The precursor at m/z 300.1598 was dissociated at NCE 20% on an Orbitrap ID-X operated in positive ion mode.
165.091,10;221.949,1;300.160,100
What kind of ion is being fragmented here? [M+H-H2O]+. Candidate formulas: C11H23N7O2S (-1.0 ppm), C18H23NO4 (+1.2 ppm), C16H25F2NOS (+1.9 ppm), C15H24FNO5 (-2.4 ppm); 13 CHNOPSFCl formulas within 5 ppm. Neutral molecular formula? C18H23NO4. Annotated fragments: 165.091 C10H13O2+. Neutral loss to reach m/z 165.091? C8H9NO. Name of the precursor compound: 2-[2-(3,4-dimethoxyphenyl)ethyl]-3-hydroxy-2,3,4,5,6,7-hexahydro-1H-isoindol-1-one. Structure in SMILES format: COc1ccc(CCN2C(=O)C3=C(CCCC3)C2O)cc1OC.
